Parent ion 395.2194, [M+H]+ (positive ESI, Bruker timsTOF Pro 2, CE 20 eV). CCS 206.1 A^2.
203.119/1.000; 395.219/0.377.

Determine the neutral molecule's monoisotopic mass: 394.2117
Formulas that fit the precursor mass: C14H31F4N4O2P (+0.1 ppm), C19H35ClO6 (-0.2 ppm), C21H26N6O2 (+1.0 ppm), C21H34N2OS2 (+2.2 ppm), C14H31N6O5P (+7.0 ppm); 65 CHNOPSFCl formulas within 10 ppm
Formula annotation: C21H26N6O2
Give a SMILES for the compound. CC1CCN(c2ccc(C(=O)Nc3cccnc3N3CCNC(=O)C3)cn2)CC1
